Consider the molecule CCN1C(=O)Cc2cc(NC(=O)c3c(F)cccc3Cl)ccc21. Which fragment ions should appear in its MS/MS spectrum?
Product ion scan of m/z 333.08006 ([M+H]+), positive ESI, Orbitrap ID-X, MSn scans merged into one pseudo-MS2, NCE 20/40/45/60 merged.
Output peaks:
strong (>30%): 108.98380 [C6H2Cl+] 156.98487 [C7H3ClFO+] 156.99610 175.08650 [C10H11N2O+] 333.07993 [C17H15ClFN2O2+]
medium (5-30%): 74.01495 [C6H2+] 119.06022 [C7H7N2+] 178.08621
